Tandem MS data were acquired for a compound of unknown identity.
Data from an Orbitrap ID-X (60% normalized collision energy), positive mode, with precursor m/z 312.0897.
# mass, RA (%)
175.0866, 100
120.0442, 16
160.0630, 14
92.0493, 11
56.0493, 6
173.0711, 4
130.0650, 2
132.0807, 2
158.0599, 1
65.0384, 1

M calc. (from [M+H]+): 312.0897 - 1.0073 = 311.0824 Da
formula_candidates=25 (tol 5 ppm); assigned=C17H14ClN3O; error=-0.4 ppm; rdbe=12
How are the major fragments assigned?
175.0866 C10H11N2O+, loss of C7H4ClN
173.0711 C10H9N2O+, loss of C7H6ClN
These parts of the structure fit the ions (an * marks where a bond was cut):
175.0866 *n1c(CC)nc2ccccc2c1=O
173.0711 *n1c(CC)nc2ccccc2c1=O
Note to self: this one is c1(Cl)ccc(C=Nn2c(CC)nc3ccccc3c2=O)cc1, C17H14ClN3O.
